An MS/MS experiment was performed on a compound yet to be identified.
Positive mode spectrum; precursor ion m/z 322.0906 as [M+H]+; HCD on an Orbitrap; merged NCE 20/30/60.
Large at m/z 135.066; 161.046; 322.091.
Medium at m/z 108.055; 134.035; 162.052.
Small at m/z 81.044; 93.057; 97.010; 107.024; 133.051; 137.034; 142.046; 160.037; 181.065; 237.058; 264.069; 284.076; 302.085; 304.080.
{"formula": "C14H10F3N5O", "smiles": "O=C(Nc1cccc(C(F)(F)F)c1)Nc1cccn2ncnc12", "name": "3-{[1,2,4]TRIAZOLO[1,5-A]PYRIDIN-8-YL}-1-[3-(TRIFLUOROMETHYL)PHENYL]UREA"}
